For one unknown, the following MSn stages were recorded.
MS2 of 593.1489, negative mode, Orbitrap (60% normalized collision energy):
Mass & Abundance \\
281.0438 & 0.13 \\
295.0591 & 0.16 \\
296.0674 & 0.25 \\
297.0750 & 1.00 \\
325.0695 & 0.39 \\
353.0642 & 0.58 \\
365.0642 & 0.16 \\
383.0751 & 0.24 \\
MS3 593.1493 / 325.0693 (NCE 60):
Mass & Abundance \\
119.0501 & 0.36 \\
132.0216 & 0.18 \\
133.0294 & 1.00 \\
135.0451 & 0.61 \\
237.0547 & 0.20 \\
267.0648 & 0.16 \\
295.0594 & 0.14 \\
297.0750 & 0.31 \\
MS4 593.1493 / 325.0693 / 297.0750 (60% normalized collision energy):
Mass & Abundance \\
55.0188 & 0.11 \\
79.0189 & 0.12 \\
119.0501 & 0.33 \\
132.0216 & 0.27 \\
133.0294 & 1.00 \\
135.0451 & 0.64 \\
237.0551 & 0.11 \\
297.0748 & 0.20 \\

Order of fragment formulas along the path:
C27H29O15-, minus C9H16O9 gives C18H13O6-, minus CO gives C17H13O5-
{"adduct": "[M-H]-", "formula": "C27H30O15", "class": "Isoflavonoid C-glycosides", "smiles": "O=c1c(-c2ccc(O)cc2)coc2c(C3OC(CO)C(O)C(O)C3O)c(O)c(C3OC(CO)C(O)C(O)C3O)c(O)c12", "name": "Paniculatin", "reported_from": "Murraya paniculata, Dalbergia nitidula, Dalbergia monetaria"}
